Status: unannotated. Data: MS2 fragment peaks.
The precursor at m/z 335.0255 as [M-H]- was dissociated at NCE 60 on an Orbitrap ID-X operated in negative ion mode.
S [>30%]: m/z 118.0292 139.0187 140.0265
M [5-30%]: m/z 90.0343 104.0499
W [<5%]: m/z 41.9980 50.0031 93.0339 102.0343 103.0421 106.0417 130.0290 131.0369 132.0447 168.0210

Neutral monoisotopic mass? 336.0335. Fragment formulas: 140.0265 C7H7ClN-, 118.0292 C7H4NO-, 104.0499 C7H6N-. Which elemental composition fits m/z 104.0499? C7H6N-. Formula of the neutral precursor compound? C15H13ClN2O3S. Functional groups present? aniline nitrogen, sulfonamide, benzene ring, aryl chloride. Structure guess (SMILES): Cc1ccc(NS(=O)(=O)Cc2noc3ccccc23)c(Cl)c1.
